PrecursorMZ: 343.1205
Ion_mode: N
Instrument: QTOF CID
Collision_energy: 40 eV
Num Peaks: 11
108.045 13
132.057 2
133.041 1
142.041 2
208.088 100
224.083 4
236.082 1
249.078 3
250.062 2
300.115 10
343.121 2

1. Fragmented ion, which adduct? [M-H]-
2. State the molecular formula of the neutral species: C20H16N4O2
3. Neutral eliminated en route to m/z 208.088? C7H5NO2
4. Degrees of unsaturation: 15
5. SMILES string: Cc1cc(=O)[nH]cc1C(=O)Nc1nc2ccccc2n1-c1ccccc1
